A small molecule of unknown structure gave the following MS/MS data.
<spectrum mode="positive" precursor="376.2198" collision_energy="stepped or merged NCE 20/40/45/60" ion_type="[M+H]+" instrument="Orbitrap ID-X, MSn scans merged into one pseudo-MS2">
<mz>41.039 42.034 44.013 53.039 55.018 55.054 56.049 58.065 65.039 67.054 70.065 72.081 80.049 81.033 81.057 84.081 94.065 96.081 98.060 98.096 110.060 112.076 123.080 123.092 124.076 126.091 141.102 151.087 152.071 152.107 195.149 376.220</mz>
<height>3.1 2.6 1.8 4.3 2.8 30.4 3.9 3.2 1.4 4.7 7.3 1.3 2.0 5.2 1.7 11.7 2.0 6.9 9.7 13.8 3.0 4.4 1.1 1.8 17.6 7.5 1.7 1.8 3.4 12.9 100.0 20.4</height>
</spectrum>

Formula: C18H28F3N3O2
Smiles: O=C(NCC1CC1)C1CCCN(CC(=O)N2CCCC(C(F)(F)F)C2)C1
